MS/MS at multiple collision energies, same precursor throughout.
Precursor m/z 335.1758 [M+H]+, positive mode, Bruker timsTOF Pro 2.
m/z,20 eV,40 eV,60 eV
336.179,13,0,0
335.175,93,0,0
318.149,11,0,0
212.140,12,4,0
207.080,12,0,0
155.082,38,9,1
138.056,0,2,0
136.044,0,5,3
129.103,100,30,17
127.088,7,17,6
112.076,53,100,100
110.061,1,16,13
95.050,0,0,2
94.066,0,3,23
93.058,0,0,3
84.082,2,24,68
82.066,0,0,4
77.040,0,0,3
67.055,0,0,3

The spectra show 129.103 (C6H13N2O+) as the strongest signal at low energy, with 112.076 (C6H10NO+) taking its place at high energy.
Provide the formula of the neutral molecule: C13H26N4O4S. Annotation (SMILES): CCN(CCCNC(=O)N1CCC(C(N)=O)CC1)S(C)(=O)=O.
